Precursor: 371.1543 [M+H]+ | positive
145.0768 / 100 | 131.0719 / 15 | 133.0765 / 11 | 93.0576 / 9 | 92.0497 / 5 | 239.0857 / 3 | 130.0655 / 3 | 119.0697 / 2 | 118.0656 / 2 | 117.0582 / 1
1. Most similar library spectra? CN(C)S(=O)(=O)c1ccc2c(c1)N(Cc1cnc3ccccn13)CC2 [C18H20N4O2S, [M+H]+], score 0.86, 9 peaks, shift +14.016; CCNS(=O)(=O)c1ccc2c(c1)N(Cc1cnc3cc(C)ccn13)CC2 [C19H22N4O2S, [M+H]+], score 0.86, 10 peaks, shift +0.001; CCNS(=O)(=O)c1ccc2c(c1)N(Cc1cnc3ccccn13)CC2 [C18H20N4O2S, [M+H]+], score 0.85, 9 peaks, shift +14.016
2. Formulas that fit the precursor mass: C19H22N4O2S (+1.8 ppm), C14H25F6O2P (-7.1 ppm), C19H19FN4O3 (+7.8 ppm), C16H18N8O3 (-8.5 ppm); 92 CHNOPSFCl formulas within 10 ppm
3. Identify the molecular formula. C19H22N4O2S
4. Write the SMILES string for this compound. Cc1ccc2ncc(CN3CCc4ccc(S(=O)(=O)N(C)C)cc43)n2c1
5. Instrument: Bruker timsTOF Pro 2
6. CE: 60 eV
7. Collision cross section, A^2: 184.4
